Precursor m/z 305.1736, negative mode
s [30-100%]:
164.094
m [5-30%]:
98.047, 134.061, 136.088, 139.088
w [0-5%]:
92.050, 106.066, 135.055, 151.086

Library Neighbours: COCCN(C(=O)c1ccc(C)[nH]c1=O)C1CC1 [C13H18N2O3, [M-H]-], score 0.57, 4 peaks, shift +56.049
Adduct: [M-H]-
Neutral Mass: 306.1804
Formula: C14H22N6O2
Fragments: 164.094 C7H10N5-; 139.088 C7H11N2O-; 98.047 C2H4N5-
Smiles: CC1=C(C(=O)NCC2CCCOC2)C(C)n2nnnc2N1C
Instrument: Bruker timsTOF Pro 2
Collision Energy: 40 eV
Ccs: 174.0
